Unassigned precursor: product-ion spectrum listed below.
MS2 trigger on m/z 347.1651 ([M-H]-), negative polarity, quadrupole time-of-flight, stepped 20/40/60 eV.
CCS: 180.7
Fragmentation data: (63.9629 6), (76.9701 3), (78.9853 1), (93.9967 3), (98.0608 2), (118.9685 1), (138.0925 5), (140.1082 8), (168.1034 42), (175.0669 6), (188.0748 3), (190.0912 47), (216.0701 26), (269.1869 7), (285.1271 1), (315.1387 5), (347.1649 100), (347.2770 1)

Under [M-H]-, neutral M equals 347.1651 + 1.0073 = 348.1724 Da.
Candidates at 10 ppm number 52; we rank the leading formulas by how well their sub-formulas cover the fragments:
C15H28N2O5S +1.4 ppm, 94%
C13H22F2N6O3 +0.7 ppm, 80%
C16H21FN6O2 +3.9 ppm, 77%
Flag: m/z 63.9629 has no C13H22F2N6O3-derived formula; C15H28N2O5S gives O2S-.
Highest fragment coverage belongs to C15H28N2O5S, which deviates by +1.4 ppm and has RDBE 3.
Candidate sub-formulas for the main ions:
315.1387 C14H23N2O4S-, loss of methanol (CH4O)
216.0701 C9H14NO3S-, loss of C6H13NO2
190.0912 C8H16NO2S-, loss of C7H11NO3
175.0669 C7H13NO2S-, loss of C8H14NO3
140.1082 C8H14NO-, loss of C7H13NO4S
138.0925 C8H12NO-, loss of C7H15NO4S
63.9629 O2S-, loss of C15H27N2O3
Substructures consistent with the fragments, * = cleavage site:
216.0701 *C(=O)CS(=O)(=O)NC1CCC(C)CC1
190.0912 *CS(=O)(=O)NC1CCC(C)CC1
175.0669 *S(=O)(=O)NC1CCC(C)CC1
Output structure C(O)C1CC(OC)CN1C(=O)CS(=O)(=O)NC1CCC(C)CC1, formula C15H28N2O5S.
Isomers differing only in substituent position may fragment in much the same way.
